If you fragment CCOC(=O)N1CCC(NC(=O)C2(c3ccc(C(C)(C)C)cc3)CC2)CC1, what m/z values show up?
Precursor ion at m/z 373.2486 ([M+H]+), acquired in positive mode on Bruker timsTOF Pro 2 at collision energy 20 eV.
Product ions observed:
TALL | 373.2496 [C22H33N2O3+], 327.2074 [C20H27N2O2+], 201.1280 [C14H17O+], 173.1330 [C13H17+]
MEDIUM | 156.1025 [C8H14NO2+], 117.0702 [C9H9+]
SHORT | 131.0855 [C10H11+]
